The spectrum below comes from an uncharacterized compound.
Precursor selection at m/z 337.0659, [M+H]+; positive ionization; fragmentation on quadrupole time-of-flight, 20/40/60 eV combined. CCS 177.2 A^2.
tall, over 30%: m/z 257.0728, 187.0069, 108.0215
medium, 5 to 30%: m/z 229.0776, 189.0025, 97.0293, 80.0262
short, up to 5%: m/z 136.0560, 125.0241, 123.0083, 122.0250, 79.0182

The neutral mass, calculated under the [M+H]+ assumption, is 337.0659 - 1.0073 = 336.0586 Da.
Taking C15H13FN2O4S from the 114 candidates at 10 ppm (+1.8 ppm error, RDBE 10).
My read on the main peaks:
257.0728 C14H10FN2O2+, loss of CH4O2S
229.0776 C13H10FN2O+, loss of C2H4O3S
80.0262 C5H4O+, loss of C10H10FN2O3S
Compound: Cc1cc(-c2noc(-c3ccc(CS(C)(=O)=O)o3)n2)ccc1F; Formula: C15H13FN2O4S
